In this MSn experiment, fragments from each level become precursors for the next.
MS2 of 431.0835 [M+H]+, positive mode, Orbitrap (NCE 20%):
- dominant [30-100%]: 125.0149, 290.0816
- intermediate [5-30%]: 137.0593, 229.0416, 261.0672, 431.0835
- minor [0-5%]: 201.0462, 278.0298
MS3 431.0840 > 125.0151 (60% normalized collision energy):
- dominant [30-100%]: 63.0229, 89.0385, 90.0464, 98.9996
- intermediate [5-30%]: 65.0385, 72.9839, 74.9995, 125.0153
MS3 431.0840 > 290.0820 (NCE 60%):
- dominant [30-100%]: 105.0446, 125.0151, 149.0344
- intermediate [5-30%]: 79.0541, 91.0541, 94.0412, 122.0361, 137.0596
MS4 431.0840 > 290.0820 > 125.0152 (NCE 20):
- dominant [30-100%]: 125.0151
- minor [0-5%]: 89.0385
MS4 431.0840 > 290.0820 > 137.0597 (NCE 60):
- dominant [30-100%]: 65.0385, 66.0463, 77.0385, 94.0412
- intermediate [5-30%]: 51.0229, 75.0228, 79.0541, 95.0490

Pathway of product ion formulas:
C21H20ClN2O4S+ -(C14H14N2O4S)-> C7H6Cl+
Identify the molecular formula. C21H19ClN2O4S
Structure, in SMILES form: COc1cccc(C=NNS(=O)(=O)c2ccccc2)c1OCc1cccc(Cl)c1
